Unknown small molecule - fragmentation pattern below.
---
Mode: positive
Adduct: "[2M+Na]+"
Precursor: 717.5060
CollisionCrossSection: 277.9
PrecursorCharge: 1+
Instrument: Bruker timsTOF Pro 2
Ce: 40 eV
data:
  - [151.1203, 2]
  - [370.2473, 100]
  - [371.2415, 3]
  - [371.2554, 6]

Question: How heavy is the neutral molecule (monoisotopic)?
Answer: 347.2573
Question: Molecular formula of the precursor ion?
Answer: C40H66N6NaO4+
Question: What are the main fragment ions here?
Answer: 370.2473 C20H33N3NaO2+
Question: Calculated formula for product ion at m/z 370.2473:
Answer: C20H33N3NaO2+
Question: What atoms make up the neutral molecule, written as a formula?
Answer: C20H33N3O2
Question: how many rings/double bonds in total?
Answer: 6
Question: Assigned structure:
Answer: COc1ccccc1C(NC(=O)N1CCC(CN(C)C)C1)C(C)(C)C
